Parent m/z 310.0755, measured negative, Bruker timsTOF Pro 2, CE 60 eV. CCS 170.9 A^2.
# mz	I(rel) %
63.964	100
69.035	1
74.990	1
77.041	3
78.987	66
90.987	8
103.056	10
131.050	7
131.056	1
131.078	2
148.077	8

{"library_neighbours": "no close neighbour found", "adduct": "[M-H]-", "neutral_mass": "311.0827", "candidate_formulas": "C14H17NO5S (+0.1 ppm), C11H18FNO6S (-3.6 ppm), C12H14ClF4N3 (+4.9 ppm), C7H15ClFN9S (-5.1 ppm), C11H16ClF2N3O3 (-6.6 ppm); 52 CHNOPSFCl formulas within 10 ppm", "formula": "C14H17NO5S", "groups": "carboxylic acid; amide; sulfone; benzene ring", "smiles": "O=C(CCc1ccc(C(=O)O)cc1)NC1CCS(=O)(=O)C1"}
